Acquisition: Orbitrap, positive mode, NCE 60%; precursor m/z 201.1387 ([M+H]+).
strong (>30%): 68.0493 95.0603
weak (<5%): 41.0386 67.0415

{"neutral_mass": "200.1313", "precursor_ion": "C13H17N2+", "fragments": "95.0603 C5H7N2+", "formula": "C13H16N2", "rdbe": "7", "smiles": "Cc1cccc(C(C)c2cnc[nH]2)c1C"}
